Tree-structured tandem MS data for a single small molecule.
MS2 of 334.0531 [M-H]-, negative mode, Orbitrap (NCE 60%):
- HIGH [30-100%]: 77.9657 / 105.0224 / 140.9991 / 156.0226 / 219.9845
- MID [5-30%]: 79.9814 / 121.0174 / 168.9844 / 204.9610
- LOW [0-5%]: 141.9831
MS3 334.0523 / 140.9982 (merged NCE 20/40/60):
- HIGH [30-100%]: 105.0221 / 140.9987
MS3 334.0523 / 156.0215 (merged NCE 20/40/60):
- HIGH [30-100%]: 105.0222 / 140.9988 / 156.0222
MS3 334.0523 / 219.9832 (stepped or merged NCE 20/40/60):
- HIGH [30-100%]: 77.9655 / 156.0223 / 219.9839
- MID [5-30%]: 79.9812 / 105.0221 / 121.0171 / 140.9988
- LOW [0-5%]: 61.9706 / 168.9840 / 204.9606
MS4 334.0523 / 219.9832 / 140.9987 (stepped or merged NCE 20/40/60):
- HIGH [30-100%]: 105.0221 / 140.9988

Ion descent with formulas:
C13H17ClNO5S-, minus C6H10O2 gives C7H7ClNO3S-
formula	C13H18ClNO5S
smiles	COc1ccc(Cl)c(S(=O)(=O)NCC(C(=O)O)C(C)C)c1
